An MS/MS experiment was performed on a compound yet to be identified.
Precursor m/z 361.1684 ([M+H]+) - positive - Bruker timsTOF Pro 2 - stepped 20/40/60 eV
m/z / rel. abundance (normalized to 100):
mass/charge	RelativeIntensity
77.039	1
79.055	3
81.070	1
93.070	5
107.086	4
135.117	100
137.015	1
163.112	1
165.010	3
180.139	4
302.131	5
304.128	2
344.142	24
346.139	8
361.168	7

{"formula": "C20H25ClN2O2", "smiles": "NC(=O)CC(NC(=O)C12CC3CC(CC(C3)C1)C2)c1cccc(Cl)c1"}
